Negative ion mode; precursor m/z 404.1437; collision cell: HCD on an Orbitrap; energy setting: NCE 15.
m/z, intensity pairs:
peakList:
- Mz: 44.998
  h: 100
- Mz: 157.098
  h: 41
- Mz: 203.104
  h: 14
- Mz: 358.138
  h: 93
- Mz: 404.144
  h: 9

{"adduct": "[M+HCOO]-", "neutral_mass": "359.1457", "formula": "C16H20F3N3O3", "neutral_losses": "CH2O2 (formic acid from the adduct) to 358.138", "smiles": "FC(F)(F)c1cccc(CNC(=O)N2CC(O)C(CC(=O)NC)C2)c1"}
